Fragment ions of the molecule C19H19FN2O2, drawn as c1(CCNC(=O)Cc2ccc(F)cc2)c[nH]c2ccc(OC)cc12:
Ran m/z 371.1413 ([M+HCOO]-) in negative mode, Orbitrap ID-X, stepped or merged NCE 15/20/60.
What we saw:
| m/z | rel. int. | ion |
|---|---|---|
| 41.998 | 13 | CNO- |
| 44.998 | 18 |  |
| 144.045 | 14 | C9H6NO- |
| 145.052 | 5 | C9H7NO- |
| 157.052 | 4 | C10H7NO- |
| 174.079 | 4 | C10H10N2O- |
| 325.136 | 100 |  |
